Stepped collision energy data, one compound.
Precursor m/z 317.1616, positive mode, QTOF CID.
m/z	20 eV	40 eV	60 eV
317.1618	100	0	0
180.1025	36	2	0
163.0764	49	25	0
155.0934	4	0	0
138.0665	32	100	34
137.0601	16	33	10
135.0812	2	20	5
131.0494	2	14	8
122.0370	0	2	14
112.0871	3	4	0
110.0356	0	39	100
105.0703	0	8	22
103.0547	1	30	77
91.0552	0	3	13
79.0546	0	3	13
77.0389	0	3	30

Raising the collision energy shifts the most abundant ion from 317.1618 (C16H21N4O3+) to 110.0356 (C4H4N3O+).
- What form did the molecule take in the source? [M+H]+
- Major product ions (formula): 180.1025 C10H14NO2+; 163.0764 C10H11O2+; 138.0665 C6H8N3O+; 137.0601 C8H9O2+; 135.0812 C9H11O+; 131.0494 C9H7O+; 110.0356 C4H4N3O+; 105.0703 C8H9+
- Composition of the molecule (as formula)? C16H20N4O3
- Chemical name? 3-(1-ethyl-1H-pyrazol-4-yl)-1-(8-methoxy-3,4-dihydro-2H-1-benzopyran-3-yl)urea
- Annotation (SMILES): CCn1cc(NC(=O)NC2COc3c(cccc3OC)C2)cn1
